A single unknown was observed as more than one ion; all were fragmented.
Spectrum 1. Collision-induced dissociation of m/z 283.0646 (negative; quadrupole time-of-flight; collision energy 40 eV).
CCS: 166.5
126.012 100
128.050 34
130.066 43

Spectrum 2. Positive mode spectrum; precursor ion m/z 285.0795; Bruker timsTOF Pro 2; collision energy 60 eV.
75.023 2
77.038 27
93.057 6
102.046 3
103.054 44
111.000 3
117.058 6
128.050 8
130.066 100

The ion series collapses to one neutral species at 284.0719 from 283.0646 as [M-H]-; 284.0722 from 285.0795 as [M+H]+.
Elemental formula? C16H13ClN2O. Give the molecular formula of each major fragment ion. from the [M+H]+ precursor, 130.066 C9H8N+; 128.050 C9H6N+; 117.058 C8H7N+; 93.057 C6H7N+; 77.038 C6H5+. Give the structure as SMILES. O=C(Cc1c[nH]c2ccccc12)Nc1cccc(Cl)c1.
